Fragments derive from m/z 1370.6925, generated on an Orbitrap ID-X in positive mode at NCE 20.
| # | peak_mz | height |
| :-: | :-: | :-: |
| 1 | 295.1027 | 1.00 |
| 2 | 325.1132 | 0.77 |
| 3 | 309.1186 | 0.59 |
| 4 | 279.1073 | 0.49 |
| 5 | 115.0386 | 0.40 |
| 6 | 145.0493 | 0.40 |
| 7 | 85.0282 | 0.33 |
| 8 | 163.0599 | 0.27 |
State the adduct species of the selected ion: [M+NH4]+. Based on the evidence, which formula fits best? C64H104O30. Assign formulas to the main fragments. 325.1132 C12H21O10+, 309.1186 C12H21O9+, 295.1027 C11H19O9+. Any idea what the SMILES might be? CC1OC(OC2CCC3(C)C(CCC4(C)C3CC=C3C5CC(C)(C)CCC5(C(=O)OC5OC(CO)C(OC6OCC(OC7OCC(O)C(O)C7O)C(O)C6O)C(O)C5O)CCC34C)C2(C)C)C(O)C(O)C1OC1OC(CO)C(O)C(OC2OC(CO)C(O)C(O)C2O)C1O.
